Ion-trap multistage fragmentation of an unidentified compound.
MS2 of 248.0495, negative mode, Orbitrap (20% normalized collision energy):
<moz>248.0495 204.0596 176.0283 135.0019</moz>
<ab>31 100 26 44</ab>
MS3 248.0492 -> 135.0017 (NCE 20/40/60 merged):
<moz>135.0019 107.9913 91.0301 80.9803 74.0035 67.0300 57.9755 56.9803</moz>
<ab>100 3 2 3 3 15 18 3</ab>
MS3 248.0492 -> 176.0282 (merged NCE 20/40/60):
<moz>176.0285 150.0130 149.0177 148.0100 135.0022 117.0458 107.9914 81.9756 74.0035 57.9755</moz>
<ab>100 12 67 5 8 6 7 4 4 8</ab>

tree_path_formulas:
C11H10N3O2S- -(C5H7NO2)-> C6H3N2S-
C11H10N3O2S- -(C3H4O2)-> C8H6N3S-
Question: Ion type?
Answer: [M-H]-
Question: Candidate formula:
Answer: C11H11N3O2S
Question: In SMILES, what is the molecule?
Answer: O=C(O)C1CCCN1c1ncnc2sccc12
